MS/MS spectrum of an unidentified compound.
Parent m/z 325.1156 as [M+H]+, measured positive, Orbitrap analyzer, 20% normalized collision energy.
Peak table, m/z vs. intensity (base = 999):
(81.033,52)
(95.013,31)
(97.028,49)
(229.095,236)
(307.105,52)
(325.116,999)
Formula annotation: C16H15F3N2O2
Structure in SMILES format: O=C(Nc1cc(C(F)(F)F)ccc1N1CCCC1)c1ccco1
